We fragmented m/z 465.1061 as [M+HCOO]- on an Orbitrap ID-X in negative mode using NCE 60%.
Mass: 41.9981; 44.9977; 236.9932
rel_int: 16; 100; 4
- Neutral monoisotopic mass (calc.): 420.1075
- So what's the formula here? C21H22ClFN2O2S
- Top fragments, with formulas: 41.9981 CNO-
- Any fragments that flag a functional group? 41.9981 = cyanate
- Which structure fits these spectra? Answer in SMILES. CC(=O)NC1CCC(NC(=O)c2c(F)cccc2Sc2ccc(Cl)cc2)CC1
